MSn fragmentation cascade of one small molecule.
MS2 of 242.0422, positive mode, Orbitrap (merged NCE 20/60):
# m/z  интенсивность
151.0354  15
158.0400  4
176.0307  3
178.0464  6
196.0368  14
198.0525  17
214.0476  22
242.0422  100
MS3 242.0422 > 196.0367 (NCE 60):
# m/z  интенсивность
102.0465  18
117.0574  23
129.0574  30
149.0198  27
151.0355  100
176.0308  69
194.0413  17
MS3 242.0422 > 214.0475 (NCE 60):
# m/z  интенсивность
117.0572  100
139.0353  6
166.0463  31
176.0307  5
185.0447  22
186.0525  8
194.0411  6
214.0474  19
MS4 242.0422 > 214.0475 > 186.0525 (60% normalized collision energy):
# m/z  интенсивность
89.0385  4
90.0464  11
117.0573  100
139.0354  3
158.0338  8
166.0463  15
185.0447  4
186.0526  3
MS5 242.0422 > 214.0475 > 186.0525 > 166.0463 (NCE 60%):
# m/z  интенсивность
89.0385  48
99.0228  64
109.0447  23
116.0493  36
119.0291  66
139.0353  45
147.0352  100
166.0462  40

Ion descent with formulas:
C11H7F3NO2+ -(CH2O2)-> C10H5F3N+
C11H7F3NO2+ -(CO)-> C10H7F3NO+ -(CO)-> C9H7F3N+ -(FH)-> C9H6F2N+
Adduct: [M+H]+
Formula: C11H6F3NO2
Smiles: O=C(O)c1cncc2c(C(F)(F)F)cccc12
